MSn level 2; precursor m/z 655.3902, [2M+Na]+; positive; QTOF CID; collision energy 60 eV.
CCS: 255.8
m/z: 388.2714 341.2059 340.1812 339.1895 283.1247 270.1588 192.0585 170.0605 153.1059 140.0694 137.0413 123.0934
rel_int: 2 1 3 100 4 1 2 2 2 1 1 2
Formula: C16H24N6O
Peak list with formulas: 339.1895 C16H24N6NaO+
Which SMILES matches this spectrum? Cc1nn(C(C)(C)C)cc1C(=O)N1CCCC(n2ccnn2)C1
